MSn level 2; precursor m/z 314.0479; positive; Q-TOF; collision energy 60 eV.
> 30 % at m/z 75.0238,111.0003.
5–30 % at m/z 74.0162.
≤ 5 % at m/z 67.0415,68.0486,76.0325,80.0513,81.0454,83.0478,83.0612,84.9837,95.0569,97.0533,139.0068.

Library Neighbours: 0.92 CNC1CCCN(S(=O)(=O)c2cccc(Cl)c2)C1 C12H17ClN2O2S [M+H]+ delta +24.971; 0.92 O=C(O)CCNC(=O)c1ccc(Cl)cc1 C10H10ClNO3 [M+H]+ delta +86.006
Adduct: [M+H]+
Formula: C11H12ClN5O2S
Fragments: 111.0003 C6H4Cl+, 75.0238 C6H3+, 74.0162 C6H2+
Smiles: O=S(=O)(c1cccc(Cl)c1)N1CCC(c2nn[nH]n2)C1
